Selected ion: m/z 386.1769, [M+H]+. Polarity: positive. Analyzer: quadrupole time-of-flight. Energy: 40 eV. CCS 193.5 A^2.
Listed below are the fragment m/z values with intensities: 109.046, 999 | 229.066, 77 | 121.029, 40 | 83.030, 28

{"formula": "C22H24FNO4", "precursor_ion": "C22H25FNO4+", "fragments": "229.066 C14H10FO2+; 109.046 C7H6F+", "groups": "ester, amide, benzene ring, aryl fluoride", "smiles": "CC(OC(=O)c1ccccc1OCc1ccc(F)cc1)C(=O)NC1CCCC1"}
